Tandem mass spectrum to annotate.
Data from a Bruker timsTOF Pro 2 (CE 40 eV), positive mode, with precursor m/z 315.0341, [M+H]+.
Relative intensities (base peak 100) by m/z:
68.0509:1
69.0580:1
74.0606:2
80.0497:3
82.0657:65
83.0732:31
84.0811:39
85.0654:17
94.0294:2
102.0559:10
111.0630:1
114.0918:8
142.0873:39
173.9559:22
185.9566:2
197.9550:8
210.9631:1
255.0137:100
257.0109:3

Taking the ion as [M+H]+, the neutral mass is 315.0341 - 1.0073 = 314.0268 Da.
The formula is C12H15BrN2O3 (+0.7 ppm, RDBE 6).
Consistent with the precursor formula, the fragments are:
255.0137 C10H12BrN2O+, loss of C2H4O2
197.9550 C7H5BrNO+, loss of C5H11NO2
173.9559 C5H5BrNO+, loss of C7H11NO2
142.0873 C7H12NO2+, loss of C5H4BrNO
102.0559 C4H8NO2+, loss of C8H8BrNO
85.0654 C5H9O+, loss of C7H7BrN2O2
84.0811 C5H10N+, loss of C7H6BrNO3
83.0732 C5H9N+, loss of C7H7BrNO3
82.0657 C5H8N+, loss of C7H8BrNO3
Fragmentation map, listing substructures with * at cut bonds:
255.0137 *CN1CCC(Oc2cncc(Br)c2)C1
173.9559 *Oc1cncc(Br)c1
142.0873 *C1CCN(CC(=O)OC)C1
84.0811 *CN1CCC(*)C1
Spectrum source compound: COC(=O)CN1CCC(Oc2cncc(Br)c2)C1, C12H15BrN2O3.
